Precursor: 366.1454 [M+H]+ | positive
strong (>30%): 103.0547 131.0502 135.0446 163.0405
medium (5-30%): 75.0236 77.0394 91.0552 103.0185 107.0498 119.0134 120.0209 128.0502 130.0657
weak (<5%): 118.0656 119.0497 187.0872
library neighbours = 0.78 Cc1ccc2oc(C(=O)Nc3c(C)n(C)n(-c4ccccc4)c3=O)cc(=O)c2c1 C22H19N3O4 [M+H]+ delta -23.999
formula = C20H19N3O4
fragments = 135.0446 C8H7O2+, 131.0502 C9H7O+, 103.0547 C8H7+
diagnostic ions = 91.0552 = benzyl/tropylium; 77.0394 = phenyl
smiles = C(=O)(NC(Cc1nc(C)no1)c1ccccc1)c1cccc(C(=O)OC)c1
name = methyl 3-{[2-(3-methyl-1,2,4-oxadiazol-5-yl)-1-phenylethyl]carbamoyl}benzoate
instrument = Bruker timsTOF Pro 2
collision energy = 60 eV
ccs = 190.8
